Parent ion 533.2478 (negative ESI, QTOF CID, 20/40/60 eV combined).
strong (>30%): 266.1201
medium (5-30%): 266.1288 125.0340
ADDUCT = [2M-H]-
NEUTRAL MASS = 267.1271
FORMULA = C14H18FNO3
FRAGMENTS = 266.1201 C14H17FNO3-
